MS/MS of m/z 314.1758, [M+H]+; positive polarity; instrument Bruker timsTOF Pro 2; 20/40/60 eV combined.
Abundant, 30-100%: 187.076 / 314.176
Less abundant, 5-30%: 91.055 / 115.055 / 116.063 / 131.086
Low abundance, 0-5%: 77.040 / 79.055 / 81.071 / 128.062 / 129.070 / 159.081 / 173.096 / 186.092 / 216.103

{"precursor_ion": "C19H24NO3+", "fragments": "187.076 C12H11O2+, 131.086 C10H11+, 91.055 C7H7+", "formula": "C19H23NO3", "smiles": "Cc1ccc(C)c2c(C)c(C(=O)N3CC4(CCOCC4)C3)oc12"}
